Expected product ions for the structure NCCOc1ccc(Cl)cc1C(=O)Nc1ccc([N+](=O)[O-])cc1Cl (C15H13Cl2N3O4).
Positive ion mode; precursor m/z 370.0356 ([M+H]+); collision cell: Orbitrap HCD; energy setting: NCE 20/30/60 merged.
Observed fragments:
- 44.0496 <32> <C2H6N+>
- 46.0289 <5> <CH4NO+>
- 70.0288 <5>
- 125.0153 <49> <C7H6Cl+>
- 153.0103 <42> <C8H6ClO+>
- 154.9895 <8> <C7H4ClO2+>
- 173.0118 <2> <C6H6ClN2O2+>
- 180.0215 <15> <C9H7ClNO+>
- 198.0321 <100> <C9H9ClNO2+>
- 370.0364 <3> <C15H14Cl2N3O4+>
